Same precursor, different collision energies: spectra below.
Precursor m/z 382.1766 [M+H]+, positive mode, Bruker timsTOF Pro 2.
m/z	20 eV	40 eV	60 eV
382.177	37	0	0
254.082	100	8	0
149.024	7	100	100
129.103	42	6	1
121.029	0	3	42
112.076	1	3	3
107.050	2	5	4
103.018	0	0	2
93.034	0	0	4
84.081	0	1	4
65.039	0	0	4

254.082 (C15H12NO3+) is most intense at low collision energy but is overtaken by 149.024 (C8H5O3+) at high collision energy.
Q: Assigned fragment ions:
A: 254.082 C15H12NO3+, 149.024 C8H5O3+, 129.103 C6H13N2O+, 121.029 C7H5O2+
Q: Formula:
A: C21H23N3O4
Q: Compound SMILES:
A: NC(=O)C1CCCN(Cc2ccc(NC(=O)c3ccc(C(=O)O)cc3)cc2)C1
